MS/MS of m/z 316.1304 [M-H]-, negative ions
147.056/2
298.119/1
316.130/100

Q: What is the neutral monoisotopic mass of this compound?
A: 317.1376
Q: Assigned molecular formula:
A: C16H19N3O4
Q: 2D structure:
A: Cn1cc(C(=O)NC2CCC(C(=O)O)CC2)c(-c2ccco2)n1
Q: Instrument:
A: Orbitrap ID-X
Q: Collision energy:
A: 20% (normalized)
